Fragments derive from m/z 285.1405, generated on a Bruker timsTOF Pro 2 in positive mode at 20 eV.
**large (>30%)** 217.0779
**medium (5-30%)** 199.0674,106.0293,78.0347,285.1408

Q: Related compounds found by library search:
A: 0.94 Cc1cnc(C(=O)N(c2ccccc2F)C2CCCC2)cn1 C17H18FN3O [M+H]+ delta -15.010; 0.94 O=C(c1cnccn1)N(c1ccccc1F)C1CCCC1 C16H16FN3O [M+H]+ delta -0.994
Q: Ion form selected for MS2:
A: [M+H]+
Q: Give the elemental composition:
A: C17H17FN2O
Q: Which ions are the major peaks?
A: 217.0779 C12H10FN2O+; 199.0674 C12H8FN2+; 106.0293 C6H4NO+
Q: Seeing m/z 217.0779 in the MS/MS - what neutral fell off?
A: C5H8
Q: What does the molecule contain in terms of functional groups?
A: amide, benzene ring, pyridine, aryl fluoride
Q: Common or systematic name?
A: N-cyclopentyl-N-(2-fluorophenyl)pyridine-2-carboxamide
Q: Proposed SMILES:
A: O=C(c1ccccn1)N(c1ccccc1F)C1CCCC1
